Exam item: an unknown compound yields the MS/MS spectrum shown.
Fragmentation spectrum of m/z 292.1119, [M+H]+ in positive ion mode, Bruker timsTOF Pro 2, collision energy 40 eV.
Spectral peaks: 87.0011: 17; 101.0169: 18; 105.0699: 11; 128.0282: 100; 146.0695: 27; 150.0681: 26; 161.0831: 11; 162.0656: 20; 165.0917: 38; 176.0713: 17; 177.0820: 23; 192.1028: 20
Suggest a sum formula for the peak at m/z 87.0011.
C2H3N2S+
Mass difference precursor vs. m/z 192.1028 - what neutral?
C3H4N2S
Which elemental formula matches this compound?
C14H17N3O2S
How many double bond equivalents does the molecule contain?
8
Any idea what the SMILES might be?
COc1cc2c(cc1OC)CN(c1nc(C)ns1)CC2
